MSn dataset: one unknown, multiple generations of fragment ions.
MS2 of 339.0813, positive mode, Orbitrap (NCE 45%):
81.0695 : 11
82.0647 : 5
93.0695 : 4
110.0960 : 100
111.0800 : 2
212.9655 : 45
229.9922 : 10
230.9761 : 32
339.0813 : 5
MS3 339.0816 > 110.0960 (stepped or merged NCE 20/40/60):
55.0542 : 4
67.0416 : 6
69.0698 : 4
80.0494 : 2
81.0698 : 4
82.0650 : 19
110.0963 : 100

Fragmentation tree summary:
C14H20BrN4O+ -(C7H8BrN3O)-> C7H12N+
Fragmented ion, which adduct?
[M+H]+
What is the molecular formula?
C14H19BrN4O
Propose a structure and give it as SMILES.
O=C(NC12CCCC1NCC2)c1nn2c(c1Br)CCC2
